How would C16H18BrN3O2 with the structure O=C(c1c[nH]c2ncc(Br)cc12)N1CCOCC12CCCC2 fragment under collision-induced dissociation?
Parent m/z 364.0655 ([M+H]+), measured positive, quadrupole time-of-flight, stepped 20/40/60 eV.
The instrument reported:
118.0534 14
140.1078 9
195.9627 12
196.9717 16
222.9507 13
224.9665 32
364.0660 100
Collision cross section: 184.5
